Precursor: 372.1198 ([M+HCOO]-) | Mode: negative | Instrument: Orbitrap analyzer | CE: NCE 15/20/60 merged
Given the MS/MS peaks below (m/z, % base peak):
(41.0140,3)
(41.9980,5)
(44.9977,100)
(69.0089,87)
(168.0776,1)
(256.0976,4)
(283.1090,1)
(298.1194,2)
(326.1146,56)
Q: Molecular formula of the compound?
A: C17H17N3O4
Q: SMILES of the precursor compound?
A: O=C(Cc1coc2ccccc12)NC1(c2ncon2)CCOCC1
